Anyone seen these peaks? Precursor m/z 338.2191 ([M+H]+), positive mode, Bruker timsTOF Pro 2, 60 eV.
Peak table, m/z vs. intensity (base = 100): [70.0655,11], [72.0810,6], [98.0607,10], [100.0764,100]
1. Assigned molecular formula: C16H27N5O3
2. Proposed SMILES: c1(CN2CCN(C(=O)CN3CCOCC3)CC2)noc(C(C)C)n1
